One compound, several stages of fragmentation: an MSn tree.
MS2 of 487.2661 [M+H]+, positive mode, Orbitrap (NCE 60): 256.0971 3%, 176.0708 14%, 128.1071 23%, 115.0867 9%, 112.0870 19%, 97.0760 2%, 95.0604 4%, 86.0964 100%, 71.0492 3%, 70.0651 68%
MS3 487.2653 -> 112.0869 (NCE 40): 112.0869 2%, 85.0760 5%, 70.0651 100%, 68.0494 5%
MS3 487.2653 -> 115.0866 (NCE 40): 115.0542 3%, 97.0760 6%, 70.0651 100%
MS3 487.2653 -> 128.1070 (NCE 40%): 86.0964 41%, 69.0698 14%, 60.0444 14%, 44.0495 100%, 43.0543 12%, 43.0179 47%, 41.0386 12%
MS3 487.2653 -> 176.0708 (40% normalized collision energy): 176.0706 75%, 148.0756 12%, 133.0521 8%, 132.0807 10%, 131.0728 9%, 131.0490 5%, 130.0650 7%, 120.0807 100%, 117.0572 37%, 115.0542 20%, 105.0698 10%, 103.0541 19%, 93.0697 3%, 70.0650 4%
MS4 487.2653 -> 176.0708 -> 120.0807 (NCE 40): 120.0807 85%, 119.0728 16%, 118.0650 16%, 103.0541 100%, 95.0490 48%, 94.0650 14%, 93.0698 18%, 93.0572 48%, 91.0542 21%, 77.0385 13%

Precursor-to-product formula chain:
C24H35N6O5+ -(C19H25N3O5)-> C5H10N3+
C24H35N6O5+ -(C17H21N5O4)-> C7H14NO+
C24H35N6O5+ -(C14H25N5O3)-> C10H10NO2+ -(C2O2)-> C8H10N+
Give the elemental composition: C24H34N6O5
Proposed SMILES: CC(=O)NC(CC(C)C)C(=O)NC(CCCN=C(N)N)C(=O)Nc1ccc2c(C)cc(=O)oc2c1
What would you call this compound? Ac-Leu-Arg-AMC
